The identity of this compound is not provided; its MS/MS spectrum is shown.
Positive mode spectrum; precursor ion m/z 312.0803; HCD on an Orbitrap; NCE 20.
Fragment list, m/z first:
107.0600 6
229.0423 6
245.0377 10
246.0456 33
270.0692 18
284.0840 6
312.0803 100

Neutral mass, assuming [M+H]+: 312.0803 - 1.0073 = 311.0730 Da.
At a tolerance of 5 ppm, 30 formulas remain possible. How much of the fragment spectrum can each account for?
C10H12F3N3O5 +0.4 ppm, 100%
C16H13N3O2S +0.6 ppm, 100%
C8H17N5O4S2 +2.7 ppm, 100%
The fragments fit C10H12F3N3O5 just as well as C16H13N3O2S, but the true formula is C16H13N3O2S (+0.6 ppm, RDBE 12).
Product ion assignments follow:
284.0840 C15H14N3OS+, loss of carbon monoxide (CO)
270.0692 C14H12N3OS+, loss of C2H2O
246.0456 C12H10N2O2S+, loss of C4H4N
245.0377 C12H9N2O2S+, loss of C4H5N
229.0423 C12H9N2OS+, loss of C4H5NO
Fragment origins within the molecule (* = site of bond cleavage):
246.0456 *n1c(C)nc2scc(-c3ccc(C)o3)c2c1=O
245.0377 *n1c(C)nc2scc(-c3ccc(C)o3)c2c1=O
Compound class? Organoheterocyclic compounds > Thienopyrimidines
What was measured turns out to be Cc1ccc(-c2csc3nc(C)n(-n4cccc4)c(=O)c23)o1, i.e. C16H13N3O2S.
